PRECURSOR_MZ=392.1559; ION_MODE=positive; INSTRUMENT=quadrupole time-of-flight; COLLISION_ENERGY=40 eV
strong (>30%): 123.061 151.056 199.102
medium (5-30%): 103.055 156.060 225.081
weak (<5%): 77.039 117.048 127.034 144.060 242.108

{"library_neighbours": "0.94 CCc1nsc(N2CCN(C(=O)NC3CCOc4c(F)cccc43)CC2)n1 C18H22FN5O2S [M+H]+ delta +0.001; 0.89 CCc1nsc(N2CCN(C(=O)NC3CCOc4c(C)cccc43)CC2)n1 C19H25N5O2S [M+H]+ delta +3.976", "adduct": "[M+H]+", "formula": "C18H22FN5O2S", "name": "4-(3-ethyl-1,2,4-thiadiazol-5-yl)-N-(6-fluoro-3,4-dihydro-2H-1-benzopyran-4-yl)piperazine-1-carboxamide", "smiles": "CCc1nsc(N2CCN(C(=O)NC3CCOc4ccc(F)cc43)CC2)n1"}
